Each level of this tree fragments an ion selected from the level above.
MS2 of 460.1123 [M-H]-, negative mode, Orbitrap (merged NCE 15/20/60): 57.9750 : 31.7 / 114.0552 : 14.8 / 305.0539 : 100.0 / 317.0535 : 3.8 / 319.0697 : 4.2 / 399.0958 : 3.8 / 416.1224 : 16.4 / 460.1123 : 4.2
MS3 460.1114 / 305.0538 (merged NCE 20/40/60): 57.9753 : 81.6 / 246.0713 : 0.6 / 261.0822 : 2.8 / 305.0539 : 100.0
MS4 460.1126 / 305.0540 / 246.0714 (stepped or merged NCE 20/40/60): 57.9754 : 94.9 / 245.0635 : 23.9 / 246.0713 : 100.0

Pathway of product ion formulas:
C25H19FN3O3S-, minus C7H9NO3 gives C18H10FN2S-, minus CHNS gives C17H9FN-
{"formula": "C25H20FN3O3S", "smiles": "N#Cc1c(-c2ccc(F)cc2)cc(-c2ccccc2)nc1SCC(=O)N1CCCC1C(=O)O", "name": "1-({[3-cyano-4-(4-fluorophenyl)-6-phenyl-2-pyridinyl]sulfanyl}acetyl)proline"}
